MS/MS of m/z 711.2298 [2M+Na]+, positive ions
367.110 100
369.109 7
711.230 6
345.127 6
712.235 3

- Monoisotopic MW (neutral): 344.1195
- Proposed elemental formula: C18H20N2O3S
- Instrument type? Bruker timsTOF Pro 2
- Which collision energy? 20 eV
- Collision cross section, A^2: 267.8
